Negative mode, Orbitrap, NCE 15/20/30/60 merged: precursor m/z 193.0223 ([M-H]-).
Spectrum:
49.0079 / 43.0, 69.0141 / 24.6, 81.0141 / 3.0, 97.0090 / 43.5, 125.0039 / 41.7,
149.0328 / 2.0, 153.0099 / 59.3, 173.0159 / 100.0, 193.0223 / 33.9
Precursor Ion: C6H4F3N2O2-
Fragments: 173.0159 C6H3F2N2O2-, 153.0099 C6H2FN2O2-
Neutral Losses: FH (hydrogen fluoride) to 173.0159
Formula: C6H5F3N2O2
Rdbe: 4
Smiles: n1[nH]c(C)c(C(=O)O)c1C(F)(F)F
